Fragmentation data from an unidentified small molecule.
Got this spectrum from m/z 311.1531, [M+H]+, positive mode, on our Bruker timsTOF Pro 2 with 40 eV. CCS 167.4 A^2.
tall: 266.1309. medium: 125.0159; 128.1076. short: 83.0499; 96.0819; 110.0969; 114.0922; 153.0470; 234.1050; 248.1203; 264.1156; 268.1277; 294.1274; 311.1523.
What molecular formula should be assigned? C16H23ClN2O2
Please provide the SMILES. NC(=O)C(O)C1CCN(CCCc2ccc(Cl)cc2)CC1
